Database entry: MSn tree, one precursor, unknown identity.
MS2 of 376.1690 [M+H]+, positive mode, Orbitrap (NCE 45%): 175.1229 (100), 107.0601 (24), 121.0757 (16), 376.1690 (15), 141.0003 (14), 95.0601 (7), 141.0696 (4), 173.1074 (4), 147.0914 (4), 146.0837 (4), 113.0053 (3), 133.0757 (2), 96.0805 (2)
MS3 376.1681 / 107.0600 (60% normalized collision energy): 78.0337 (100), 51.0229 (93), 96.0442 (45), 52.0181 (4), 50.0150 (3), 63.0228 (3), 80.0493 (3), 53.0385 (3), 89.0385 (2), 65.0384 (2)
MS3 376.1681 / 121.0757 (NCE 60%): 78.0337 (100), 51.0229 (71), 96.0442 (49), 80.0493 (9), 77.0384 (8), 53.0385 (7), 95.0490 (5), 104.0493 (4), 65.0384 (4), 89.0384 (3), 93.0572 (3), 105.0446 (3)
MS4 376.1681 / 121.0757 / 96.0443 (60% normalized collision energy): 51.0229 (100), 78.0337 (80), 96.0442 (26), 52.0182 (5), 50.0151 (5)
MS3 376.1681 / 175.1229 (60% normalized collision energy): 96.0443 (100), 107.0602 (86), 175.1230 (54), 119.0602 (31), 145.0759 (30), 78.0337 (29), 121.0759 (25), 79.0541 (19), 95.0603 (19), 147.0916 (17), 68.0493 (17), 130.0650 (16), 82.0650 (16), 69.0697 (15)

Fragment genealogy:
C19H26N3O3S+, minus C13H19NO3S gives C6H7N2+
C19H26N3O3S+, minus C12H17NO3S gives C7H9N2+
C19H26N3O3S+, minus C8H11NO3S gives C11H15N2+
Formula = C19H25N3O3S
Smiles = CCOc1ccccc1S(=O)(=O)NCC1CCN(c2ccccn2)CC1
